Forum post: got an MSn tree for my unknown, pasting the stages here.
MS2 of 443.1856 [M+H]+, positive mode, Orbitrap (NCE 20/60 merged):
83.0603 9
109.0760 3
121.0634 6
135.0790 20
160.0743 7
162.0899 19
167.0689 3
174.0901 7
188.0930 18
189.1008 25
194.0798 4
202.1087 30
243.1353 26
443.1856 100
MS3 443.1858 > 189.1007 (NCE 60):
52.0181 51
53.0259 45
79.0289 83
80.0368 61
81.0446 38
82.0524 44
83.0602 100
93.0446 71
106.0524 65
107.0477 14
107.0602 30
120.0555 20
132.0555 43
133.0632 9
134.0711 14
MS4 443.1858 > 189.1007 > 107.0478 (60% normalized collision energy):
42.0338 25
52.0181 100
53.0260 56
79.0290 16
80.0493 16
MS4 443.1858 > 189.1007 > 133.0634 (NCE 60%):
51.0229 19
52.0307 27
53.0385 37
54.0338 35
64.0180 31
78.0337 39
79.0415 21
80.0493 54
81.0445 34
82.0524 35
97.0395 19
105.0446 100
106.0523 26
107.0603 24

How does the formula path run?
C21H27N6O3S+ -(C12H16NO3S)-> C9H11N5+ -(C4H6N2)-> C5H5N3+
C21H27N6O3S+ -(C12H16NO3S)-> C9H11N5+ -(C2H4N2)-> C7H7N3+
FORMULA: C21H26N6O3S
SMILES: Cc1cc(C)c(S(=O)(=O)N2CCN(c3cc(-n4ccnc4C)ncn3)CC2)cc1OC
